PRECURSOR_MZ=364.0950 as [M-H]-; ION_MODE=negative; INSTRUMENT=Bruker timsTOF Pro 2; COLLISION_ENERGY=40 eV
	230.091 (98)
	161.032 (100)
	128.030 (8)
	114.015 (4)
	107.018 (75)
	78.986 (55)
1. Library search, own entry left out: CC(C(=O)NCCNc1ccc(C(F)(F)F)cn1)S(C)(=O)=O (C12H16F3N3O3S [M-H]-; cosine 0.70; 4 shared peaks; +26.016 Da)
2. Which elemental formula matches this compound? C14H18F3N3O3S
3. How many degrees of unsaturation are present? 6
4. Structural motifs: amide, sulfone, pyridine, piperazine, trifluoromethyl
5. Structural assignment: CC(C(=O)N1CCN(c2ccc(C(F)(F)F)cn2)CC1)S(C)(=O)=O
